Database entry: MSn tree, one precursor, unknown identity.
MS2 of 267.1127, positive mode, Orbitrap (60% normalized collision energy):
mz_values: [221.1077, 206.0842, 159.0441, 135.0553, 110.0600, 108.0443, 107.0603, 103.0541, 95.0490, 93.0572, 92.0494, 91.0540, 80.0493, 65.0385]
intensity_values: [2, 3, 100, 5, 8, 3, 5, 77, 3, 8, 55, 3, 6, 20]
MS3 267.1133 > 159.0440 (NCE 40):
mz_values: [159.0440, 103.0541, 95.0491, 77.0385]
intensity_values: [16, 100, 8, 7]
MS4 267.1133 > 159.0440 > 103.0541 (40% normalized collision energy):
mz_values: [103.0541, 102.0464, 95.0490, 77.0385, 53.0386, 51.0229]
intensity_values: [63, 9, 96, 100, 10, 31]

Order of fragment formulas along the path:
C16H15N2O2+ -(C6H8N2)-> C10H7O2+ -(C2O2)-> C8H7+
- How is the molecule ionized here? [M+H]+
- What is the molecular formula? C16H14N2O2
- Identify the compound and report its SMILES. Cc1cccc2cc(C(=O)NCc3cccnc3)oc12
